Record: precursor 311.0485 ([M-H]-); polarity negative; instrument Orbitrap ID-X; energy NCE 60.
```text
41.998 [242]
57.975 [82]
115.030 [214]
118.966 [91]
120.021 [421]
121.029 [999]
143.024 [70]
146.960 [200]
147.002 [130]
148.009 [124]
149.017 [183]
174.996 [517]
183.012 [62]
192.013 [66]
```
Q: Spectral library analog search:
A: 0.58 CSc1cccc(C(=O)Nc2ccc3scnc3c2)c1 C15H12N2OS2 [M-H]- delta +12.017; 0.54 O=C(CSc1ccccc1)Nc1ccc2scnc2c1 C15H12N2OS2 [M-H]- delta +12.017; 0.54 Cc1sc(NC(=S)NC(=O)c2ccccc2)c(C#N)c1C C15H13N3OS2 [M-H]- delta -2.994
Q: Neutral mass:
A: 312.0569
Q: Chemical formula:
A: C16H12N2O3S
Q: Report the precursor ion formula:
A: C16H11N2O3S-
Q: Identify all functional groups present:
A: ester; amide; methoxy; benzene ring; thiazole
Q: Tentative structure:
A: COC(=O)c1ccc(C(=O)Nc2ccc3scnc3c2)cc1
